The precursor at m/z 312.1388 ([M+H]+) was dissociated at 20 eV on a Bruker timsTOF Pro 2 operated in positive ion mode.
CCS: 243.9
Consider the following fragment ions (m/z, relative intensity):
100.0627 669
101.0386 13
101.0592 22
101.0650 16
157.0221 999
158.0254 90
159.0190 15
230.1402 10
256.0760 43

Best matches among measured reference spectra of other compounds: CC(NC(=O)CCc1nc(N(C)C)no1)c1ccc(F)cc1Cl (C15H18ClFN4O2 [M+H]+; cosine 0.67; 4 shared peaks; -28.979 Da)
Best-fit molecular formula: C14H19ClFN5
Total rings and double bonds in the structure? 7
Name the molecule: [(1-tert-butyl-1H-1,2,3,4-tetrazol-5-yl)methyl][(1S)-1-(2-chloro-4-fluorophenyl)ethyl]amine
Connectivity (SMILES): CC(NCc1nnnn1C(C)(C)C)c1ccc(F)cc1Cl
